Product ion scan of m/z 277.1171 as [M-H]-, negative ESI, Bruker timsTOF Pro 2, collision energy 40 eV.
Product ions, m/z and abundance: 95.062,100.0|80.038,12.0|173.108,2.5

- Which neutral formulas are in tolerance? C12H17F3N2O2 (+0.6 ppm), C10H14N8O2 (+1.5 ppm), C9H18F4N2O3 (-3.5 ppm), C8H19N6O3P (-4.5 ppm), C10H16F6N2 (+9.4 ppm); 20 CHNOPSFCl formulas within 10 ppm
- Formula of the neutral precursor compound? C12H17F3N2O2
- Exercise: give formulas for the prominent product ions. 80.038 C4H4N2-
- Structure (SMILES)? CCc1cnn(C(C)(CCCC(F)(F)F)C(=O)O)c1
